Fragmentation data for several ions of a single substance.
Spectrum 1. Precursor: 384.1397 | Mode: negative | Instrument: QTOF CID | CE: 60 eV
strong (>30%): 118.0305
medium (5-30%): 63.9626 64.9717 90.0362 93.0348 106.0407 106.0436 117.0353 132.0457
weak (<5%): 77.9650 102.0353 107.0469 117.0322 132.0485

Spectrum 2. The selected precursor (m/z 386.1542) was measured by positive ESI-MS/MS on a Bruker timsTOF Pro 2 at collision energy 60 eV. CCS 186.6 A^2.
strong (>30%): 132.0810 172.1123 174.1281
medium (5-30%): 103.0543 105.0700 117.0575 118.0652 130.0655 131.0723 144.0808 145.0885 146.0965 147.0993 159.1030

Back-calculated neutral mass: 385.1470 from 384.1397 as [M-H]-, 385.1469 from 386.1542 as [M+H]+.
Q: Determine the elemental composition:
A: C20H23N3O3S
Q: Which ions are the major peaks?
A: from the [M-H]- precursor, 132.0457 C8H6NO-; 118.0305 C7H4NO-; 117.0353 C8H5O-; 90.0362 C6H4N-; 63.9626 O2S-
Q: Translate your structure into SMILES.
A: CC(NS(=O)(=O)Cc1noc2ccccc12)c1cccc(N2CCCC2)c1
